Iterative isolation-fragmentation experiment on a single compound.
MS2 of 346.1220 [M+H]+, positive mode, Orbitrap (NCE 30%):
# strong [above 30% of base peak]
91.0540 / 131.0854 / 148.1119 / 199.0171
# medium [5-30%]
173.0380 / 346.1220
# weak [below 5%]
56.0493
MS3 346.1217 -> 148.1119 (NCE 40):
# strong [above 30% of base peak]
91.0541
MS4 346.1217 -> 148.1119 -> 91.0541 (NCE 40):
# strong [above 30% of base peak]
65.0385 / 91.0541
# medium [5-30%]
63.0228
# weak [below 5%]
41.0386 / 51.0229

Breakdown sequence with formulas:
C17H20N3O3S+ -(C7H6N2O3S)-> C10H14N+ -(C3H7N)-> C7H7+
Q: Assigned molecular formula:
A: C17H19N3O3S
Q: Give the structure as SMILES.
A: CC1(c2ccccc2)CN(C(=O)Nc2ccc(S(C)(=O)=O)cn2)C1
